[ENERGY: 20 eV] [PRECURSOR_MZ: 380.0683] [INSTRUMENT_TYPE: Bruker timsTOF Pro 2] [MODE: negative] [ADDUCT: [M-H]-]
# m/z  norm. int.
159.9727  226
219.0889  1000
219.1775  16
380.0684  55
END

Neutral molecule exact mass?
381.0759
Which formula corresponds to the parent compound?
C16H17Cl2N5O2
Structure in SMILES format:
Cc1n[nH]nc1C(=O)N1CCCCC1C(=O)Nc1ccc(Cl)cc1Cl
